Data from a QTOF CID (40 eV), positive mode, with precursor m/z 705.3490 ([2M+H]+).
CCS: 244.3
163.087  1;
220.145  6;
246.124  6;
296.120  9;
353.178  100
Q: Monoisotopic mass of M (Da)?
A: 352.1711
Q: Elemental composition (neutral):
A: C17H22F2N4O2
Q: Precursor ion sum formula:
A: C34H45F4N8O4+
Q: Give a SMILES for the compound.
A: n1ccn(C)c1C1C(C(=O)NC2CC(F)(F)C2)CCC(=O)N1C1CC1
